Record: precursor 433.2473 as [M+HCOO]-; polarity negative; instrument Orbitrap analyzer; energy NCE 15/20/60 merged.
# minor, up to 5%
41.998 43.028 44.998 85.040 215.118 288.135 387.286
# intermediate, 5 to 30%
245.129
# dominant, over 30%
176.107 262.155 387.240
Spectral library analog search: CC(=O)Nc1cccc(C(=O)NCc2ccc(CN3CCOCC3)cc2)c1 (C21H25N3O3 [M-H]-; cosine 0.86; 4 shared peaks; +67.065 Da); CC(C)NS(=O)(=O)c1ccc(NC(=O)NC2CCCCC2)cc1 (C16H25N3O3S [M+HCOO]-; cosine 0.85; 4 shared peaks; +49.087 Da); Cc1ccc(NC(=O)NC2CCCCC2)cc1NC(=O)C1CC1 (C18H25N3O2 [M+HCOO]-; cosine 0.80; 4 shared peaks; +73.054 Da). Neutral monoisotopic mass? 388.2474. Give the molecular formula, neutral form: C21H32N4O3. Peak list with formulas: 387.240 C21H31N4O3-, 262.155 C14H20N3O2-, 245.129 C14H17N2O2-, 176.107 C11H14NO-, 41.998 CNO-. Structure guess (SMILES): CC(C)(C)C(=O)Nc1ccc(C(=O)NCCNC(=O)NC2CCCCC2)cc1.
